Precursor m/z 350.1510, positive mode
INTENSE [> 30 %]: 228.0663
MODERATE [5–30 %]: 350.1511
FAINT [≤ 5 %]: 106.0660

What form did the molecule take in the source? [M+H]+
Predicted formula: C20H19N3O3
Predicted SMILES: CC(NC(=O)c1ccccc1N(C)C(=O)c1ccco1)c1cccnc1
Instrument: Bruker timsTOF Pro 2
Collision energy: 20 eV
Collision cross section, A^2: 173.7
